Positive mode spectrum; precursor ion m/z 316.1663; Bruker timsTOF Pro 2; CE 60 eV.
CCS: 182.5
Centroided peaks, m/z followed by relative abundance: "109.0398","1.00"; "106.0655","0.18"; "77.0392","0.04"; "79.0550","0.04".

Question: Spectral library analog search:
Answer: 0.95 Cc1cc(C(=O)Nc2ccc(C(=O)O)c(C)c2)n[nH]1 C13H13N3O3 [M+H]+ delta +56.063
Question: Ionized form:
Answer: [M+H]+
Question: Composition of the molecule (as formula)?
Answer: C17H21N3O3
Question: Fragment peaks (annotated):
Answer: 109.0398 C5H5N2O+, 106.0655 C7H8N+, 79.0550 C6H7+, 77.0392 C6H5+
Question: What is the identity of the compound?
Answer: 5-(1-tert-butyl-5-methyl-1H-pyrazole-3-amido)-2-methylbenzoic acid
Question: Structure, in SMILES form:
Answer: n1(C(C)(C)C)nc(C(=O)Nc2ccc(C)c(C(=O)O)c2)cc1C
